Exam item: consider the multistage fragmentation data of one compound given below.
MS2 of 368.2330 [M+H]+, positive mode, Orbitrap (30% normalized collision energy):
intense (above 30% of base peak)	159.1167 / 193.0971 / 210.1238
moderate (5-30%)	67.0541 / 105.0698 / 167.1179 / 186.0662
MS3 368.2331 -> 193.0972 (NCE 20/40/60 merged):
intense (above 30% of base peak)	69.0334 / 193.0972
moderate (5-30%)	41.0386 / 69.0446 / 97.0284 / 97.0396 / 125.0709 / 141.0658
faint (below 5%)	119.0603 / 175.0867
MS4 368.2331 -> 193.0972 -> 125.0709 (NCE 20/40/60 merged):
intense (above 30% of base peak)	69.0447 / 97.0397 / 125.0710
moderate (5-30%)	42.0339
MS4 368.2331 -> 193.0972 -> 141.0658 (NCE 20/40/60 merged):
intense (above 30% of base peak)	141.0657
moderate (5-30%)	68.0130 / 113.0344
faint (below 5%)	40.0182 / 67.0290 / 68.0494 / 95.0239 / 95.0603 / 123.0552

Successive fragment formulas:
C22H30N3O2+ -(C12H17N)-> C10H13N2O2+ -(C4H4O)-> C6H9N2O+
C22H30N3O2+ -(C12H17N)-> C10H13N2O2+ -(C4H4)-> C6H9N2O2+
{"formula": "C22H29N3O2", "smiles": "c1(C2(NC(=O)C3CCOC3c3nccn3CC)CCCC2)cccc(C)c1"}
